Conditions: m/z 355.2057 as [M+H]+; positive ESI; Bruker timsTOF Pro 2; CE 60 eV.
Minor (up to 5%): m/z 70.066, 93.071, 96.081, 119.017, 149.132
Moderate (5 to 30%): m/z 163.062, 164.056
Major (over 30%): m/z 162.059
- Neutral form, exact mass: 354.1977
- m/z 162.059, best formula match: C6H12NO2S+
- Precursor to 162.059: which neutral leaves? C12H19NO
- Elemental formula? C18H30N2O3S
- Structure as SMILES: S1(=O)(=O)CCC(N(C)CC(=O)NCC23CC4CC(CC(C4)C2)C3)C1
